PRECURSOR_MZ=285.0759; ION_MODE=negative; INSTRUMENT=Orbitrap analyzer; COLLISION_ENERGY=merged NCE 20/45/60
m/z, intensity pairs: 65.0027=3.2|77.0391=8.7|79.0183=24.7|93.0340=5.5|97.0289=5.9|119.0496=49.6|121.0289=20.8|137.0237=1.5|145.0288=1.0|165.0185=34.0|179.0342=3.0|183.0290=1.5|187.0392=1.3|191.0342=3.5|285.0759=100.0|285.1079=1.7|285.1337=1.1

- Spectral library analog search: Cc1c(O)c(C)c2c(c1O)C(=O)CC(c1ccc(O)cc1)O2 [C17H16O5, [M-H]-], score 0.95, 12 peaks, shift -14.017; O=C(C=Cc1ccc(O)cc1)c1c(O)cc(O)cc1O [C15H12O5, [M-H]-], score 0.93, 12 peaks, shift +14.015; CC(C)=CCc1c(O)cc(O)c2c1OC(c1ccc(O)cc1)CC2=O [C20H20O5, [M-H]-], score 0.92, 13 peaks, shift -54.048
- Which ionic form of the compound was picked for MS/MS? [M-H]-
- Neutral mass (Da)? 286.0841
- Proposed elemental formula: C16H14O5
- Assign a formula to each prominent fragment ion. 165.0185 C8H5O4-; 119.0496 C8H7O-; 79.0183 C5H3O-
- m/z 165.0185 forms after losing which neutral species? C8H8O
- Compound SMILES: Cc1c(O)cc2c(c1O)C(=O)CC(c1ccc(O)cc1)O2
- Identified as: Poriol
- Has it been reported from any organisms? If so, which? Pinus morrisonicola
